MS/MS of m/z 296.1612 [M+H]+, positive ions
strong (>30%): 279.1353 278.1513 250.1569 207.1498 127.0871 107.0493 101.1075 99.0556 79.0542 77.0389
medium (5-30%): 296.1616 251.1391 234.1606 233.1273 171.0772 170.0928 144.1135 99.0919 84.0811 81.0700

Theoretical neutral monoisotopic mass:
295.1532
Candidate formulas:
C15H17N7 (-2.1 ppm), C14H21N3O4 (+2.4 ppm), C13H24F2NO2P (+9.0 ppm); 20 CHNOPSFCl formulas within 10 ppm
Molecular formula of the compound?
C14H21N3O4
Neutral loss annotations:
H3N (ammonia) to 279.1353, H2O (water) to 278.1513, CH2O2 (formic acid (or H2O + CO)) to 250.1569
Structure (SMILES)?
NC(=O)N1CCCN(C(=O)C2(C(=O)O)CC=CCC2)CC1
Instrument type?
Bruker timsTOF Pro 2
Which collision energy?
stepped 20/40/60 eV
Collision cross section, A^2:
160.3
